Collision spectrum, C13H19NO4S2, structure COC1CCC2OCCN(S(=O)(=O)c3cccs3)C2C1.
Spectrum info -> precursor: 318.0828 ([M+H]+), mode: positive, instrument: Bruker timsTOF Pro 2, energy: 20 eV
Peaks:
abundant [> 30 %]:
111.0806 [C7H11O+] 189.9995 [C6H8NO2S2+]
less abundant [5–30 %]:
79.0543 [C6H7+] 81.0699 [C6H9+] 138.0918 [C8H12NO+] 139.0994 [C8H13NO+] 146.9574 [C4H3O2S2+] 191.9955 208.0097 [C6H10NO3S2+] 217.9945 [C7H8NO3S2+] 244.0098 [C9H10NO3S2+] 286.0567 [C12H16NO3S2+] 318.0830 [C13H20NO4S2+]
low abundance [≤ 5 %]:
77.0384 [C6H5+] 171.1261 [C9H17NO2+] 288.0522 [C12H16O4S2+]
